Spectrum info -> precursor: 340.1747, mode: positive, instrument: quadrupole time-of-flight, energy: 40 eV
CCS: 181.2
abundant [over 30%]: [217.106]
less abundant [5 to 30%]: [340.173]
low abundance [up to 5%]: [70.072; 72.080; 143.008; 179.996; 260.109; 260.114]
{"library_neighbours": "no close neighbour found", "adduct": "[M+Na]+", "candidate_formulas": "C8H25ClFN9O (+0.1 ppm), C16H23N5O2 (+1.0 ppm), C14H28N3O3P (-4.3 ppm), C11H23F4N5O (+5.1 ppm), C16H28FNO2S (+9.5 ppm); 15 CHNOPSFCl formulas within 10 ppm", "formula": "C16H23N5O2", "fragments": "217.106 C9H14N4NaO+", "smiles": "CC(=O)Nc1ccn(C2CCN(C(=O)NC3C=CCCC3)C2)n1"}
